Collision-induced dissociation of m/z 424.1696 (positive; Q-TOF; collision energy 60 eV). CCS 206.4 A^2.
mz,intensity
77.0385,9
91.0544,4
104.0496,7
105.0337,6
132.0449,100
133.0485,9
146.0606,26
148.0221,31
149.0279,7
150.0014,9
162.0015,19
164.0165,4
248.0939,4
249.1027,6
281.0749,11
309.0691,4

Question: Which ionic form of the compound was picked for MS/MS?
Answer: [M+H]+
Question: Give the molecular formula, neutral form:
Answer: C23H25N3O3S
Question: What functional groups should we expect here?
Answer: amide; thioether; benzene ring; morpholine; pyrimidine
Question: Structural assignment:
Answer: Cc1ccc(-n2c(SCC(=O)N3CC(C)OC(C)C3)nc3ccccc3c2=O)cc1
